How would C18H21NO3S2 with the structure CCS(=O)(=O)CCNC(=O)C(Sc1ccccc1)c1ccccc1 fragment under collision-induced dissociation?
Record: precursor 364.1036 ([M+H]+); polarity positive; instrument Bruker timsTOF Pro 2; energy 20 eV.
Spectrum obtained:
major: [226.0903 [C11H16NO2S+], 254.0853 [C12H16NO3S+], 199.0582 [C13H11S+]]
moderate: [138.0592 [C4H12NO2S+]]
minor: [364.1049 [C18H22NO3S2+]]
Ion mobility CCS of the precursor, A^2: 182.1
